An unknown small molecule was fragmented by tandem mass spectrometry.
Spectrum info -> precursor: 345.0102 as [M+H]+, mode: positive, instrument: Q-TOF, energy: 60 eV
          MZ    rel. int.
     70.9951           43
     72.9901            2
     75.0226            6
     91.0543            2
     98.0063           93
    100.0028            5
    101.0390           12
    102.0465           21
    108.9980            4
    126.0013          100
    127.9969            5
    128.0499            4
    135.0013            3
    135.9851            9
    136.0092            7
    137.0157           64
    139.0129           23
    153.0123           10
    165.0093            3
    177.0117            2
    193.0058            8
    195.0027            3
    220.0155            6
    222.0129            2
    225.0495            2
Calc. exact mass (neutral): 344.0022
MolecularFormula: C16H9ClN2O3S
Library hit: 6-chloro-4-methyl-7-{thieno[3,2-d]pyrimidin-4-yloxy}-2H-chromen-2-one
Elucidated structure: Cc1cc(=O)oc2cc(Oc3ncnc4ccsc34)c(Cl)cc12
